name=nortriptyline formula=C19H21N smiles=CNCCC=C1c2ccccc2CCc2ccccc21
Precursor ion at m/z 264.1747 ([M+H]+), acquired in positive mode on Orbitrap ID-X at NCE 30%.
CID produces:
<91.0542, 100> C7H7+;<105.0698, 83> C8H9+;<233.1324, 75> C18H17+;<117.0698, 70> C9H9+;<191.0855, 45> C15H11+;<218.1091, 28> C17H14+;<155.0855, 25> C12H11+;<205.1013, 22> C16H13+;<70.0650, 18> C4H8N+;<179.0856, 11> C14H11+;<264.1745, 10> C19H22N+;<129.0699, 10> C10H9+
